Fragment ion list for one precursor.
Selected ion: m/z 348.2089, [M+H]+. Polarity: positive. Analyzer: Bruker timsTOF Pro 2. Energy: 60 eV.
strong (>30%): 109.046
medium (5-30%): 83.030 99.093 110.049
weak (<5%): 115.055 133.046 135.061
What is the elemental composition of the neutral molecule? C19H26FN3O2
Key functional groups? amide; lactam; tertiary amine; benzene ring; piperazine; aryl fluoride
Propose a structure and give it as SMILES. CN1CCN(CC(=O)NC(c2ccc(F)cc2)C2CCCC2)CC1=O
Compound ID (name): N-[cyclopentyl(4-fluorophenyl)methyl]-2-(4-methyl-3-oxopiperazin-1-yl)acetamide
